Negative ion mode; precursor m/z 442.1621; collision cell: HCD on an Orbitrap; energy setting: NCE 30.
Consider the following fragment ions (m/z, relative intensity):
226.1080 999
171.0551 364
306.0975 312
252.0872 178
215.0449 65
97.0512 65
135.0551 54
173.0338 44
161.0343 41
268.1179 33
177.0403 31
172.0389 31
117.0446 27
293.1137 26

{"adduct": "[M-H]-", "neutral_mass": "443.1706", "candidate_formulas": "C15H25N9O5S (-1.3 ppm), C16H31F5NO3PS (+2.6 ppm), C16H26N7O6P (+2.6 ppm), C23H21N7O3 (-2.7 ppm), C16H27F2N3O9 (-4.9 ppm); 93 CHNOPSFCl formulas within 5 ppm", "formula": "C23H21N7O3", "fragments": "306.0975 C16H12N5O2-, 252.0872 C13H10N5O-, 226.1080 C12H12N5-, 215.0449 C11H7N2O3-, 173.0338 C7H3N5O-, 97.0512 C3H5N4-", "rdbe": "17", "class": "Organoheterocyclic compounds > Benzodiazepines", "smiles": "O=C(CC1NC(=O)c2ccccc2NC1=O)Nc1n[nH]c(CCc2c[nH]c3ccccc23)n1"}
